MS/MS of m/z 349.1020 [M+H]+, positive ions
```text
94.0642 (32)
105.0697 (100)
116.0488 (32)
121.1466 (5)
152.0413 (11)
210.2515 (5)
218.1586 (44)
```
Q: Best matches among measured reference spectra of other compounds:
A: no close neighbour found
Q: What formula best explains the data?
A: C17H17FN2O3S
Q: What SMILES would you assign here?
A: Cc1ccc(NC(=O)c2ccccc2F)cc1N1CCCS1(=O)=O
Q: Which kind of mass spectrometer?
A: Bruker timsTOF Pro 2
Q: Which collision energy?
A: 60 eV
Q: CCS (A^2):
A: 184.0
